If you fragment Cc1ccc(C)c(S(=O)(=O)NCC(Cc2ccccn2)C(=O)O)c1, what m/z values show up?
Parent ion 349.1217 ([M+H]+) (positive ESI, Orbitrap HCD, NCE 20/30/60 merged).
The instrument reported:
79.0540 40 | 91.0541 84 | 103.0541 20 | 105.0697 180 | 106.0649 201 | 117.0572 92 | 118.0650 444 | 120.0806 26 | 123.0803 51 | 134.0599 636 | 146.0599 1000 | 164.0706 328 | 331.1114 139 | 349.1216 446
